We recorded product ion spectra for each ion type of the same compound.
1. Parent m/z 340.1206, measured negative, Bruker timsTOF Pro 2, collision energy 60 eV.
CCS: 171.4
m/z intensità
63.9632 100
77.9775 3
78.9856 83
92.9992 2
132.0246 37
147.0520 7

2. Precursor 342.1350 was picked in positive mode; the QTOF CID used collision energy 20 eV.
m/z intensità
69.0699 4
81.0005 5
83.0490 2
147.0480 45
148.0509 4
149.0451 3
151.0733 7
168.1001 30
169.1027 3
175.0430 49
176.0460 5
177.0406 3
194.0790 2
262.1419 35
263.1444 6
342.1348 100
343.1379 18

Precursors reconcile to 341.1279 from 340.1206 as [M-H]-; 341.1277 from 342.1350 as [M+H]+.
FORMULA: C14H22F3NO3S
FRAGMENTS: from the [M-H]- precursor, 78.9856 CH3O2S-, 77.9775 CH2O2S-, 63.9632 O2S-
SMILES: CS(=O)(=O)CC1(CC(=O)NC2CCCCC2C(F)(F)F)CC1
NAME: 2-[1-(methanesulfonylmethyl)cyclopropyl]-N-[2-(trifluoromethyl)cyclohexyl]acetamide
